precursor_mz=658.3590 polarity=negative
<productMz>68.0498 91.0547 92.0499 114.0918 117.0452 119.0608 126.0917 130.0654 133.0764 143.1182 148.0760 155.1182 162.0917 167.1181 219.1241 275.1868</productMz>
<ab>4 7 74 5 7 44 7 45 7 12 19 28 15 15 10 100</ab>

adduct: [M+HCOO]-
formula: C36H47N5O4
precursor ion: C37H48N5O6-
fragments: 130.0654 C9H8N-; 119.0608 C7H7N2-; 92.0499 C6H6N-
class: Organic acids and derivatives > Carboxylic acids and derivatives > Amino acids, peptides, and analogues
smiles: CC(C)(C)NC(=O)C1CN(Cc2cccnc2)CCN1CC(O)CC(Cc1ccccc1)C(=O)NC1c2ccccc2CC1O
name: indinavir
instrument: Orbitrap ID-X
collision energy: NCE 60
